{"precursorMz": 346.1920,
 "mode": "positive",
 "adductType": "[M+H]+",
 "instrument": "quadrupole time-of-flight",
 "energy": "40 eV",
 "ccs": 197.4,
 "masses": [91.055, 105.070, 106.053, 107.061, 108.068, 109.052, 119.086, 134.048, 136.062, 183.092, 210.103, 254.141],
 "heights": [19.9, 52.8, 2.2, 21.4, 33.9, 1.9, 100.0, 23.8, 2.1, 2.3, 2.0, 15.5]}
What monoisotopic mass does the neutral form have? 345.1841
Best-matching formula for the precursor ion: C22H24N3O+
MS2 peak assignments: 254.141 C16H18N2O+, 134.048 C7H6N2O+, 119.086 C9H11+, 108.068 C6H8N2+, 107.061 C6H7N2+, 105.070 C8H9+, 91.055 C7H7+
Write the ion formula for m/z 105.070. C8H9+
Determine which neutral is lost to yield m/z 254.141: C6H6N
MolecularFormula: C22H23N3O
double_bond_equivalents: 13
Which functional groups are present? amide, aniline nitrogen, benzene ring, pyridine
Structure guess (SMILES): CC(C)(C(=O)Nc1ccc(NCc2ccccn2)cc1)c1ccccc1
Can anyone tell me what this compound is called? 2-methyl-2-phenyl-N-(4-{[(pyridin-2-yl)methyl]amino}phenyl)propanamide
